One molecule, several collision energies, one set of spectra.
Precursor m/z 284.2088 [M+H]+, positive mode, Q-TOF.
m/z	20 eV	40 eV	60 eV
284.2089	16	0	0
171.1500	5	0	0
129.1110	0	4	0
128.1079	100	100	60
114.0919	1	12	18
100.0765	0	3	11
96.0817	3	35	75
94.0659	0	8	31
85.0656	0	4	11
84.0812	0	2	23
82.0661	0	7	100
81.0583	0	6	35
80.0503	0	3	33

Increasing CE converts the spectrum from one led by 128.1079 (C7H14NO+) to one led by 82.0661 (C5H8N+).
Which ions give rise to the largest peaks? 128.1079 C7H14NO+, 114.0919 C6H12NO+, 100.0765 C5H10NO+, 96.0817 C6H10N+, 94.0659 C6H8N+, 85.0656 C5H9O+, 84.0812 C5H10N+, 82.0661 C5H8N+
Assigned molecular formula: C13H25N5O2
Structural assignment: COC1CC(CN(C)Cc2nc(N(C)C)no2)N(C)C1
